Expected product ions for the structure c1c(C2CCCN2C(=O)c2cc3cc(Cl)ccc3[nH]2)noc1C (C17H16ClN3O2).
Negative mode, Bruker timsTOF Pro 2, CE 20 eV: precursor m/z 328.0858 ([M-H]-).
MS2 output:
82.0308 73 C4H4NO-
150.0117 9 C8H5ClN-
193.0179 8 C9H6ClN2O-
232.0160 6
245.0494 65 C13H10ClN2O-
257.0494 5
286.0751 13 C15H13ClN3O-
328.0863 100 C17H15ClN3O2-
CCS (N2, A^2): 179.3
